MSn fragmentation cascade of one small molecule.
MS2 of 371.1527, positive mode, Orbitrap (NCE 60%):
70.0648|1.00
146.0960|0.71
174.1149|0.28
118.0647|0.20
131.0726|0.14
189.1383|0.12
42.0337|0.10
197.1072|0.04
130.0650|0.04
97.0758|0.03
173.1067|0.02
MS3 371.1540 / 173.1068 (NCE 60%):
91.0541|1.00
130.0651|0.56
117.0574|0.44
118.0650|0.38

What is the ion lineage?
C19H23N4O2S+, minus C8H10N2O2S gives C11H13N2+
{"adduct": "[M+H]+", "formula": "C19H22N4O2S", "smiles": "Cc1ccccc1N1CCN(CC2=NS(=O)(=O)c3ccccc3N2)CC1"}
